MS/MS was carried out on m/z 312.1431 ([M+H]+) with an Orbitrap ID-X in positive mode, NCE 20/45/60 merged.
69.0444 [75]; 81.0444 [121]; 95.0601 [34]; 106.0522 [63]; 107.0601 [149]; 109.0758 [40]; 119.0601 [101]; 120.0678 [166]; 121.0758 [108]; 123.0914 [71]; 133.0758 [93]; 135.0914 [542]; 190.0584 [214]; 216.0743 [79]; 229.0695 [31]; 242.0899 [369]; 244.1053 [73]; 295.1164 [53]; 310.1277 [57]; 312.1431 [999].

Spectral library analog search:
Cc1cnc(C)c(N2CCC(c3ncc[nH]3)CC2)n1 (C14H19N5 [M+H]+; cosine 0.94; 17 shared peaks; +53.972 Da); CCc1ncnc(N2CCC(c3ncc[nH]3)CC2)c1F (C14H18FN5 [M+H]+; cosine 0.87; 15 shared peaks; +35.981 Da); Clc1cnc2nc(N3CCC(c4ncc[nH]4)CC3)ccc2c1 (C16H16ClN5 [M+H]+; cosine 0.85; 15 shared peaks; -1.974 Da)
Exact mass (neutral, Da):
311.1358
Formulas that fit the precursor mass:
C14H16F3N5 (+0.1 ppm), C10H22ClN5O4 (-0.7 ppm), C13H23F2NO3S (-2.7 ppm), C11H23ClFN5S (+3.7 ppm), C11H18ClN9 (-5.0 ppm); 12 CHNOPSFCl formulas within 5 ppm
Anyone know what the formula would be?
C14H16F3N5
Present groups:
piperidine; imidazole; pyrimidine; trifluoromethyl
Structure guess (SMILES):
Cc1cc(C(F)(F)F)nc(N2CCC(c3ncc[nH]3)CC2)n1
